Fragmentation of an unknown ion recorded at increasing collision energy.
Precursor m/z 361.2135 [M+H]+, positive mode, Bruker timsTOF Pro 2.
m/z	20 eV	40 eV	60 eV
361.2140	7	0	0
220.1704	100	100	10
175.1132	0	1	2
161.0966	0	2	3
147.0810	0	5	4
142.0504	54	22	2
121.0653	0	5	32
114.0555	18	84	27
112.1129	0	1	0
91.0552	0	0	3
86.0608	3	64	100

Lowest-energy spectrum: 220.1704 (C14H22NO+) on top. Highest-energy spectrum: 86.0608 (C4H8NO+) on top.
1. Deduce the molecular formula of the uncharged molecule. C20H28N2O4
2. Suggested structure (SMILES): O(C)c1ccc(CCC2CCN(C(=O)CN3CCOCC3=O)CC2)cc1
3. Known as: 4-(2-{4-[2-(4-methoxyphenyl)ethyl]piperidin-1-yl}-2-oxoethyl)morpholin-3-one
